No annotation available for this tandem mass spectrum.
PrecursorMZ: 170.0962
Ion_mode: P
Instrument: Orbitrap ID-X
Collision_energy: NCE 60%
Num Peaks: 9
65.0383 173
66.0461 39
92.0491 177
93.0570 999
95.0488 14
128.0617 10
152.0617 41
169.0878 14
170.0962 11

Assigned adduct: [M+H]+. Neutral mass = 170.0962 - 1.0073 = 169.0889 Da.
Only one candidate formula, C12H11N, falls inside +/-5 ppm (-1.3 ppm; RDBE 8).
Product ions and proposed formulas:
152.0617 C12H8+, loss of H4N
93.0570 C6H7N+, loss of C6H5
92.0491 C6H6N+, loss of benzene (C6H6)
Chemical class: Benzenoids / Benzene and substituted derivatives
These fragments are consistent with Diphenylamine, C12H11N (c1ccc(Nc2ccccc2)cc1).
